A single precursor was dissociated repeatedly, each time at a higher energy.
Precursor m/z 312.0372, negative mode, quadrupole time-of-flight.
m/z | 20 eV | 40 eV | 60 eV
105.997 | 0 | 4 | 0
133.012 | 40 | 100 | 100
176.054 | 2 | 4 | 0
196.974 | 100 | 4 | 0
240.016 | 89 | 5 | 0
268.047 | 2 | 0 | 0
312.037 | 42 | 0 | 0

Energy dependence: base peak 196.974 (C8H5O2S2-) at low CE -> 133.012 (C8H5S-) at high CE.
Which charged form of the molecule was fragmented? [M-H]-
Product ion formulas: 240.016 C10H10NO2S2-, 196.974 C8H5O2S2-, 133.012 C8H5S-
Molecular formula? C13H15NO4S2
Proposed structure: CCN(C(C)C(=O)O)S(=O)(=O)c1csc2ccccc12
